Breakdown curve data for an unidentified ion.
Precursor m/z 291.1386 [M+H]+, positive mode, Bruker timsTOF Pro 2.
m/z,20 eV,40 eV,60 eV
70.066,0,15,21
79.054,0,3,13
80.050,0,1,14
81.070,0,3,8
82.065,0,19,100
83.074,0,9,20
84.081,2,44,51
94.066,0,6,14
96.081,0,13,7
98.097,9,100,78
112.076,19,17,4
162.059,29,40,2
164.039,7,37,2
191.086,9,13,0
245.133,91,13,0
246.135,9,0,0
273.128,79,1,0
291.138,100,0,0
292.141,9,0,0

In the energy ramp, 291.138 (C12H23N2O4S+) starts as the base peak and 82.065 (C5H8N+) ends as it.
Q: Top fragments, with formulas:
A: 273.128 C12H21N2O3S+, 245.133 C11H21N2O2S+, 191.086 C7H15N2O2S+, 164.039 C5H10NO3S+, 162.059 C6H12NO2S+, 112.076 C6H10NO+, 98.097 C6H12N+, 96.081 C6H10N+
Q: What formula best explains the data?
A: C12H22N2O4S
Q: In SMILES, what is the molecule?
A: O=C(O)C1CCN(S(=O)(=O)N2CCCCCC2)CC1
